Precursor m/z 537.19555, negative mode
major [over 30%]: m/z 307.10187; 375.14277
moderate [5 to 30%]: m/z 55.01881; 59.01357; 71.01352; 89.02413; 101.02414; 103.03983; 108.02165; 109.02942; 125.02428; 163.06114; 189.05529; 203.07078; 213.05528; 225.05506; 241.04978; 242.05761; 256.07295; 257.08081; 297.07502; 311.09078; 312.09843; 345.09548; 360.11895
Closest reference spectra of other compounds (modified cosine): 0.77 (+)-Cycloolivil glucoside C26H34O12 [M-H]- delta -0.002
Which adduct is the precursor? [M-H]-
Candidate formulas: C19H30F4N10S2 (-0.8 ppm), C24H32F5N2O4P (+1.6 ppm), C26H34O12 (-4.1 ppm), C20H33ClF2N8O3S (-4.6 ppm); 232 CHNOPSFCl formulas within 5 ppm
So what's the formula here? C26H34O12
Assign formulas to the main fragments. 375.14277 C20H23O7-; 257.08081 C15H13O4-; 256.07295 C15H12O4-; 125.02428 C6H5O3-; 59.01357 C2H3O2-
Instrument: Orbitrap ID-X, MSn scans merged into one pseudo-MS2
CE: stepped or merged NCE 20/30/40/60
